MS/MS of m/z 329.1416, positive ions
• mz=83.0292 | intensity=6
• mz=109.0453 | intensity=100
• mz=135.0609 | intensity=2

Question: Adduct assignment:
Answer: [M+H]+
Question: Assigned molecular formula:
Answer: C17H17FN4O2
Question: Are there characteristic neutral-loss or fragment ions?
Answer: 109.0453 = fluorobenzyl
Question: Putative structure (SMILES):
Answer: o1nc(Cc2noc(C)n2)nc1C1(c2ccc(F)cc2)CCCC1
Question: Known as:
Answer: 5-[1-(4-fluorophenyl)cyclopentyl]-3-[(5-methyl-1,2,4-oxadiazol-3-yl)methyl]-1,2,4-oxadiazole
Question: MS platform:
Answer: Bruker timsTOF Pro 2
Question: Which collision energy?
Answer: 60 eV
Question: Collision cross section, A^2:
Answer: 172.4
